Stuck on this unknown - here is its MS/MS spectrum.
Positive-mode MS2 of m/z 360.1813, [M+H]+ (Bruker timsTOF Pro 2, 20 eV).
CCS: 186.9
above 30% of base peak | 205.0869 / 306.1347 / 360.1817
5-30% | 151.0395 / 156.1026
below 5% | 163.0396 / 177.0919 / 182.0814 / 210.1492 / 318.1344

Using [M+H]+, the arithmetic 360.1813 - 1.0073 gives 359.1740 Da for M.
Mass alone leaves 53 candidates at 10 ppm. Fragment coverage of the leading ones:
C13H25N7O3S +0.2 ppm, 100%
C11H27F2N7S2 +0.8 ppm, 99%
C20H25NO5 +2.1 ppm, 100%
C18H27F2NO2S +2.7 ppm, 100%
C14H26N5O4P +5.0 ppm, 100%
Candidate C20H25NO5 preferred (+2.1 ppm, RDBE 9); candidates such as C13H25N7O3S achieve the same coverage only with more heteroatom kinds.
Diagnostic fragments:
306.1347 C16H20NO5+, loss of C4H6
205.0869 C12H13O3+, loss of C8H13NO2
182.0814 C9H12NO3+, loss of C11H14O2
156.1026 C8H14NO2+, loss of C12H12O3
151.0395 C8H7O3+, loss of C12H19NO2
Structural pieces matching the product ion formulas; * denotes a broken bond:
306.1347 *Oc1cc(OC)ccc1C(=O)N1CC(C(=O)O)C(C2CC2)C1
205.0869 *C(=O)c1ccc(OC)cc1OCC1CC1
182.0814 *C(=O)N1CC(C(=O)O)C(C2CC2)C1
156.1026 *N1CC(C(=O)O)C(C2CC2)C1
Answer: C20H25NO5, COc1ccc(C(=O)N2CC(C(=O)O)C(C3CC3)C2)c(OCC2CC2)c1
